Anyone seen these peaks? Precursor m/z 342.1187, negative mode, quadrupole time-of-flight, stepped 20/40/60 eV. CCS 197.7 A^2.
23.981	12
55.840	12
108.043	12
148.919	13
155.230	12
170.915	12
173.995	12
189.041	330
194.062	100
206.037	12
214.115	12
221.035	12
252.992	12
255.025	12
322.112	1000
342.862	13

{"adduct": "[M-H]-", "formula": "C14H16F3N5O2", "fragments": "322.112 C14H14F2N5O2-, 189.041 C8H5N4O2-", "smiles": "Cc1cc(C(=O)N2CCCCC2c2nnc(CC(F)(F)F)o2)[nH]n1"}
